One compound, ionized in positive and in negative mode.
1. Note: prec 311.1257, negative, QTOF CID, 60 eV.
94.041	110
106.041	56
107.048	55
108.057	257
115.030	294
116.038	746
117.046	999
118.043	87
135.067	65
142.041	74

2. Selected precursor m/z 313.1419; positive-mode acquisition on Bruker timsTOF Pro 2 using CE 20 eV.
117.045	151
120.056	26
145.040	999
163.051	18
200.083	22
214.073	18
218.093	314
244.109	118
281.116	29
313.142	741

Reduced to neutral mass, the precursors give 312.1330 from 311.1257 as [M-H]-; 312.1346 from 313.1419 as [M+H]+.
1. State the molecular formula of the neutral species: C15H16N6O2
2. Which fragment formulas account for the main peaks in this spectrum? from the [M-H]- precursor, 117.046 C7H5N2-, 116.038 C7H4N2-, 115.030 C7H3N2-, 108.057 C5H6N3-, 94.041 C4H4N3-
3. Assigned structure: COC1CC(c2ncn[nH]2)N(C(=O)c2ccc3cc[nH]c3n2)C1
